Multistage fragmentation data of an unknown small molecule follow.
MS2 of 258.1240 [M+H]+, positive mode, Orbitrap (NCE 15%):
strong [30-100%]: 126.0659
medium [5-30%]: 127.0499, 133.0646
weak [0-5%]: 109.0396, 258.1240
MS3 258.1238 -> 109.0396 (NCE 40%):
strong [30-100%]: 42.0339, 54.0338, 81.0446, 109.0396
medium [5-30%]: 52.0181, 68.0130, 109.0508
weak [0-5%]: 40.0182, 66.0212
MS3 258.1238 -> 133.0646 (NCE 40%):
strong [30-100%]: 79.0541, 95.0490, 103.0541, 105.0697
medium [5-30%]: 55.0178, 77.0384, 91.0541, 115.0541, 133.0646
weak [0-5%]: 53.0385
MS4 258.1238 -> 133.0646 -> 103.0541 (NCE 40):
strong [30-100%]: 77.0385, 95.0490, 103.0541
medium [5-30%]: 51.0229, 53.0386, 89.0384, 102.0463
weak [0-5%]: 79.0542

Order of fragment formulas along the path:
C14H16N3O2+ -(C9H11NO)-> C5H5N2O+
C14H16N3O2+ -(C5H7N3O)-> C9H9O+ -(CH2O)-> C8H7+
1. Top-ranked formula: C14H15N3O2
2. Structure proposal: Cn1cnc(C(=O)NC2c3ccccc3CC2O)c1
